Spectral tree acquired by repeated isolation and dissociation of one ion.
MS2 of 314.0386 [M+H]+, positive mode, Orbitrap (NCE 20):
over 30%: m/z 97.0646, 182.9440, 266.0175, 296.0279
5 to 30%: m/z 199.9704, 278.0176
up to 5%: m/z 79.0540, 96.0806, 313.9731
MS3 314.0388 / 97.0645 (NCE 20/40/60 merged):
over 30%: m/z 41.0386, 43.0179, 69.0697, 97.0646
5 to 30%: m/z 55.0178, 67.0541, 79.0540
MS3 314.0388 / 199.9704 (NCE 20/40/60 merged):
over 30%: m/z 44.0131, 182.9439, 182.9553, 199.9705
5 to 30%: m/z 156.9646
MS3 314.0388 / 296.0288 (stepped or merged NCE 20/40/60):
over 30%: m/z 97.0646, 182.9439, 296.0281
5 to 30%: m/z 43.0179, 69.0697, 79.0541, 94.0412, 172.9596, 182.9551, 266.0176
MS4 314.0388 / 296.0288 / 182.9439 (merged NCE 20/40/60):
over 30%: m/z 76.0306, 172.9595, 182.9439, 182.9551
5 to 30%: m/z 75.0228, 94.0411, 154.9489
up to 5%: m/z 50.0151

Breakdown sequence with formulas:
C13H17BrNO3+, minus C7H8BrNO2 gives C6H9O+
C13H17BrNO3+, minus C6H10O2 gives C7H7BrNO+
C13H17BrNO3+, minus H2O gives C13H15BrNO2+, minus C6H11NO gives C7H4BrO+
1. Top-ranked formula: C13H16BrNO3
2. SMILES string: O=C(NCC1(O)CCOCC1)c1cccc(Br)c1
